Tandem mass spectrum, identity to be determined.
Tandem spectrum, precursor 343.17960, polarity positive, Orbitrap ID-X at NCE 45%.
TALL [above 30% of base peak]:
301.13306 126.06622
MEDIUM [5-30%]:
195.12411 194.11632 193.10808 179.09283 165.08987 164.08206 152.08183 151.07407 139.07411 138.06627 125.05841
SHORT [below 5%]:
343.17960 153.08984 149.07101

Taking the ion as [M+H]+, the neutral mass is 343.17960 - 1.0073 = 342.1723 Da.
Elemental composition C15H26N4O3S (-0.7 ppm, RDBE 5), picked from 22 formulas within 5 ppm.
Assign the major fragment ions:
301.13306 C12H21N4O3S+, loss of propene (C3H6)
195.12411 C9H15N4O+, loss of C6H12O2S
152.08183 C7H10N3O+, loss of C8H17NO2S
139.07411 C6H9N3O+, loss of C9H18NO2S
125.05841 C5H7N3O+, loss of C10H20NO2S
Fragmentation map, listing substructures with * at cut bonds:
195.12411 *Oc1cc(N2CCN(*)CC2)nc(C)n1
Annotation: CCCOc1cc(N2CCN(S(=O)(=O)CCC)CC2)nc(C)n1, C15H26N4O3S
